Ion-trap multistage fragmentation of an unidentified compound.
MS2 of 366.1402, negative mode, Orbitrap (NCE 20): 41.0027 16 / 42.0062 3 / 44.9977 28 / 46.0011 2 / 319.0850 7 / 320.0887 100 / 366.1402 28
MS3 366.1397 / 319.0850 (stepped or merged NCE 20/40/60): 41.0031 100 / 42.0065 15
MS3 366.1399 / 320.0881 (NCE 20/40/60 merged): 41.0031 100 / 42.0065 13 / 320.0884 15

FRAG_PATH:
C15H23ClF2N3O3-, minus CH6N2 gives C14H17ClF2NO3-
adduct: [M+Cl]-
formula: C15H23F2N3O3
smiles: CNC(=O)C12CCOCC1CN(C(=O)NC1CCC(F)(F)C1)C2
name: rac-(3aR,7aR)-N2-(3,3-difluorocyclopentyl)-N7a-methyl-octahydropyrano[3,4-c]pyrrole-2,7a-dicarboxamide
